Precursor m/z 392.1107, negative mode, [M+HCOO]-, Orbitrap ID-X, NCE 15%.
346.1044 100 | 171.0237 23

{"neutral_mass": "347.1115", "formula": "C14H19F2N3O3S", "fragments": "346.1044 C14H18F2N3O3S-; 171.0237 C6H7N2O2S-", "smiles": "CS(=O)(=O)c1ccnc(NC(=O)NCCC2CCC(F)(F)C2)c1"}
